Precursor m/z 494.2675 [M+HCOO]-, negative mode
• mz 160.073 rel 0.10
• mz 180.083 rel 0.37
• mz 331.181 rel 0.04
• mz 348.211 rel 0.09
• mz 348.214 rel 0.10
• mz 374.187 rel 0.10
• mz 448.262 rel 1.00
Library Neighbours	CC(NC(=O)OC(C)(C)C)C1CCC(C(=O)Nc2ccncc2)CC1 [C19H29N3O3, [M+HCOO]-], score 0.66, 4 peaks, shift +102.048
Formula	C24H36FN3O4
Smiles	CC(C)(C)OC(=O)NCC1CCC(CNC(=O)c2ccc(N3CCOCC3)c(F)c2)CC1
Instrument	Bruker timsTOF Pro 2
Collision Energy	stepped 20/40/60 eV
Ccs	238.1
